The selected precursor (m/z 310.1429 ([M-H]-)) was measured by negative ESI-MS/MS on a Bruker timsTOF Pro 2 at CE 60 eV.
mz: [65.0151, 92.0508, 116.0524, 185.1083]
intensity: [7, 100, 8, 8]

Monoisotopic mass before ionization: 311.1495
What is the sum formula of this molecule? C15H17N7O
Formula, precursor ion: C15H16N7O-
Assign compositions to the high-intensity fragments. 185.1083 C12H13N2-; 92.0508 C6H6N-
Putative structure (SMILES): CC(C)c1cc(C(=O)NCc2nnn[nH]2)nn1-c1ccccc1
